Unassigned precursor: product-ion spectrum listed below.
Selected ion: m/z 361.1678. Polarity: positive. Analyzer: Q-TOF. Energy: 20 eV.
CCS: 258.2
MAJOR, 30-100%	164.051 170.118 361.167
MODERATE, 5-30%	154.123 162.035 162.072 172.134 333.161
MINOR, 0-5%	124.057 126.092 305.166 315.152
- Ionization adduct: [M+H]+
- Precursor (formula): C18H22FN4O3+
- What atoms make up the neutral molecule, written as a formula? C18H21FN4O3
- Number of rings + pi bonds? 10
- Structural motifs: amide, benzene ring, aryl fluoride
- Connectivity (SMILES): O=C(c1cn(-c2ccc(F)cc2)nn1)N1CCOCC2(CCOCC2)C1
- What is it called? 11-[1-(4-fluorophenyl)-1H-1,2,3-triazole-4-carbonyl]-3,8-dioxa-11-azaspiro[5.6]dodecane
